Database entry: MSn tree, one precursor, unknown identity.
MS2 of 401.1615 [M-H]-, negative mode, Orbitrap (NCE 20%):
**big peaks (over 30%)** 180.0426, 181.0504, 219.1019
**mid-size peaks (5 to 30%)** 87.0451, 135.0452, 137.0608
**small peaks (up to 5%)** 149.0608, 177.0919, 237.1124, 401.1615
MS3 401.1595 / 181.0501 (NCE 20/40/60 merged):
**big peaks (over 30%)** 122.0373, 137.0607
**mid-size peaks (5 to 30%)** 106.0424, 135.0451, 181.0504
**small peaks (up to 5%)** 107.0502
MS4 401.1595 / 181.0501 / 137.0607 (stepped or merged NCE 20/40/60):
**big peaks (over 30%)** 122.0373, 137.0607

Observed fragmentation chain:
C22H25O7-, minus C13H16O3 gives C9H9O4-, minus CO2 gives C8H9O2-
Q: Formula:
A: C22H26O7
Q: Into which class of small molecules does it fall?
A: Azaphilones
Q: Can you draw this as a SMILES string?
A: CCCC1=CC2=C(CO1)C(=O)C(C)(OC(=O)c1c(C)cc(OC)cc1O)C(O)C2
